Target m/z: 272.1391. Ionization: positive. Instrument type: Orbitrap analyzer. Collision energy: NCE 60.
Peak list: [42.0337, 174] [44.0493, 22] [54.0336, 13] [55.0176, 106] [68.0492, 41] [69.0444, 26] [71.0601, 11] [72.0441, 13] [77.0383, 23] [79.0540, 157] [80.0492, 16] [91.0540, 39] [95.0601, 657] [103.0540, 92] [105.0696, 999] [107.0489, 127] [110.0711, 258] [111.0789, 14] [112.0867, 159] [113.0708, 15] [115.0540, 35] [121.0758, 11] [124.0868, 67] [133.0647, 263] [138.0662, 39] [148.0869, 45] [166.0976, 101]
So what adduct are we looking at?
[M+H]+
Which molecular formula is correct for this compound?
C15H17N3O2
Give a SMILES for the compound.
C1(C(=O)Nc2c(C)n[nH]c2C)COc2ccccc2C1
